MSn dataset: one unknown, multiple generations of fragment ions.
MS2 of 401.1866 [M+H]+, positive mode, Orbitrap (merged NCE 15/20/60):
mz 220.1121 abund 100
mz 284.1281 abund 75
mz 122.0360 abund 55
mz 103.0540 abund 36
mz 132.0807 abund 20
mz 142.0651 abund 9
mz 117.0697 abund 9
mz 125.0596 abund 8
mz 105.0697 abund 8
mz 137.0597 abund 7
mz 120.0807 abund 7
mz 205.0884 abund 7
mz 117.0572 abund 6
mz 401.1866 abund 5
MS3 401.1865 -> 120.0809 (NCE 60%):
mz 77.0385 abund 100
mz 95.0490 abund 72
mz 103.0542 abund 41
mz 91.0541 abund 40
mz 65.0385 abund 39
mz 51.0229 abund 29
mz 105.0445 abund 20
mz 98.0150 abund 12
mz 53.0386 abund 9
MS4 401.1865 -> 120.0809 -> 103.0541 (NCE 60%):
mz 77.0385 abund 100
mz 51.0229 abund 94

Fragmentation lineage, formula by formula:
C25H25N2O3+ -(C17H15NO3)-> C8H10N+ -(H3N)-> C8H7+
{"formula": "C25H24N2O3", "smiles": "COc1ccccc1OCC(=O)NCC(c1ccccc1)c1c[nH]c2ccccc12"}
